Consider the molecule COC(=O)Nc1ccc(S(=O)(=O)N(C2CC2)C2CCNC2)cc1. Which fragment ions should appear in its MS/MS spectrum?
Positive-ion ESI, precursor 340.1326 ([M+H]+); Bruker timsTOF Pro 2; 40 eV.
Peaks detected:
68.050 208
69.057 89
70.066 312
80.050 50
82.065 331
94.065 50
96.081 130
108.081 132
110.097 74
122.060 152
125.108 138
127.124 60
135.032 999
150.055 515
165.996 154
166.050 280
178.061 176
198.022 85
214.017 134
CCS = 182.3
